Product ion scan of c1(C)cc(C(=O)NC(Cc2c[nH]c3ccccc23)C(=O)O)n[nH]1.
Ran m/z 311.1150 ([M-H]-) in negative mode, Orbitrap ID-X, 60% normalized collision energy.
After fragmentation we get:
{40.0190, 13} = C2H2N-
{41.9982, 100} = CNO-
{81.0456, 71} = C4H5N2-
{116.0506, 28} = C8H6N-
{124.0516, 8} = C5H6N3O-
{138.0673, 9} = C6H8N3O-
{142.0663, 5} = C10H8N-
